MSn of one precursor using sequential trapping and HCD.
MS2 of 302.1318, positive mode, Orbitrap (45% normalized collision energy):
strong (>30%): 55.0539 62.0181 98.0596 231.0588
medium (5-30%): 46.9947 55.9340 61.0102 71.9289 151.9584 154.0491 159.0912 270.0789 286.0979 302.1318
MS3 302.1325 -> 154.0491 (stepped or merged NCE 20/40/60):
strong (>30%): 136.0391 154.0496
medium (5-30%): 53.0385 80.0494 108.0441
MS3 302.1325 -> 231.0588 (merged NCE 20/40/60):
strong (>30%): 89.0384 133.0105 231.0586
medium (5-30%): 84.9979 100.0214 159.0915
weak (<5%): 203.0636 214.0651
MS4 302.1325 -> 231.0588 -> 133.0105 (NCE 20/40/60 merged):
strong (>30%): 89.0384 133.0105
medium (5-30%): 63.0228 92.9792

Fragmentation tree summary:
C16H20N3OS+ -(C4H9N)-> C12H11N2OS+
- Precursor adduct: [M+H]+
- Identify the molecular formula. C16H19N3OS
- Annotated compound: N,N-dimethyl-4-phenyl-5-(1-pyrrolidinylcarbonyl)-1,3-thiazol-2-amine
- Output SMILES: CN(C)c1nc(-c2ccccc2)c(C(=O)N2CCCC2)s1
